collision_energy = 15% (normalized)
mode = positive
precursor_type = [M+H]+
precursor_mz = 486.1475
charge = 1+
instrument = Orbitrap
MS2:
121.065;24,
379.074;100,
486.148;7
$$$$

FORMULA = C27H23N3O4S
GROUPS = amide; methoxy; thioether; benzene ring; furan; pyrimidine
SMILES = COc1cccc(Cn2c(SCC(=O)NCc3ccccc3)nc3c(oc4ccccc43)c2=O)c1
